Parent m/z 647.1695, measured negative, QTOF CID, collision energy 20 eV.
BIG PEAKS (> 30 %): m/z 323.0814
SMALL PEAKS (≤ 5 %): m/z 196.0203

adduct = [2M-H]-
neutral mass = 324.0892
formula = C13H16N4O4S
